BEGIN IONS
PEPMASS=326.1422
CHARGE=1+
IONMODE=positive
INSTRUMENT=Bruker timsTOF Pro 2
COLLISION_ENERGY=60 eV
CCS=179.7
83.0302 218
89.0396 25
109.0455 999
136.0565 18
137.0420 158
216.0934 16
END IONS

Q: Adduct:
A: [M+H]+
Q: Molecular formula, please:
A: C17H16FN5O
Q: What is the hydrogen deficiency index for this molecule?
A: 12
Q: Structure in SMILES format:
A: c1(C)cc(NC(=O)c2cc(C)cc(F)c2)n(-c2ccc(C)nn2)n1
